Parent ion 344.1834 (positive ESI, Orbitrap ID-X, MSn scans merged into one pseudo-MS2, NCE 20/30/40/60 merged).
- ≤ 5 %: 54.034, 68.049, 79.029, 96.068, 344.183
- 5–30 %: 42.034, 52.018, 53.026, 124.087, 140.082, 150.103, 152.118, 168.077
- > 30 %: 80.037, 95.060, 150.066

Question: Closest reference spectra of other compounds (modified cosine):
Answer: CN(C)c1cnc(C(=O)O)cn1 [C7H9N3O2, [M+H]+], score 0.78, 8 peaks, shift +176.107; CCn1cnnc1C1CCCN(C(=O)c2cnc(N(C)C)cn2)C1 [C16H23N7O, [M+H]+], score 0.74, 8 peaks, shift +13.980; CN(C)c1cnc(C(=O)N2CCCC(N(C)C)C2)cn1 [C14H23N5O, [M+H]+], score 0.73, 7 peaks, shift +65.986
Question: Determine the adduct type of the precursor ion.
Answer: [M+H]+
Question: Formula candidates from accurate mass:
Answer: C16H21N7O2 (+1.3 ppm), C12H26FN3O7 (+1.9 ppm), C16H29N3OS2 (+2.7 ppm), C14H31FNO3PS (+4.4 ppm); 19 CHNOPSFCl formulas within 5 ppm
Question: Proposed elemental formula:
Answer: C16H21N7O2
Question: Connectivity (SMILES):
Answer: Cc1cc(N2CCC(NC(=O)c3cnc(N(C)C)cn3)C2=O)n(C)n1
Question: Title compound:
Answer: N-[1-(1,3-dimethyl-1H-pyrazol-5-yl)-2-oxopyrrolidin-3-yl]-5-(dimethylamino)pyrazine-2-carboxamide
